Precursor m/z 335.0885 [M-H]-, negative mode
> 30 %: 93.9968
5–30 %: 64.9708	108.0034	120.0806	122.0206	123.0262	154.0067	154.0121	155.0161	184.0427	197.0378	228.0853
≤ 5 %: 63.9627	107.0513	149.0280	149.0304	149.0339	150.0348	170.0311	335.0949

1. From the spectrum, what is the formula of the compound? C16H20N2O2S2
2. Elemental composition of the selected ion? C16H19N2O2S2-
3. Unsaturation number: 8
4. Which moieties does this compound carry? secondary amine, sulfonamide, thioether, benzene ring
5. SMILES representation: c1cc(CNCc2cccc(S(=O)(=O)NC)c2)ccc1SC
6. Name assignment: N-methyl-3-[({[4-(methylsulfanyl)phenyl]methyl}amino)methyl]benzene-1-sulfonamide
7. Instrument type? Bruker timsTOF Pro 2
8. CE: 40 eV
9. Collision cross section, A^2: 178.0
